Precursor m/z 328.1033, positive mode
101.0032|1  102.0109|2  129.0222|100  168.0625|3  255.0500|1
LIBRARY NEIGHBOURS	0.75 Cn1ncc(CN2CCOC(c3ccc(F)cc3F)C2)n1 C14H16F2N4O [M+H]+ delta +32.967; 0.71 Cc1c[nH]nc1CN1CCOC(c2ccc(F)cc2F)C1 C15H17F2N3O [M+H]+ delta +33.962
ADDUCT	[M+H]+
FORMULA	C15H16ClF2N3O
SMILES	Cn1cc(Cl)c(CN2CCOC(c3ccc(F)cc3F)C2)n1
INSTRUMENT	Bruker timsTOF Pro 2
COLLISION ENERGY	40 eV
CCS	172.2
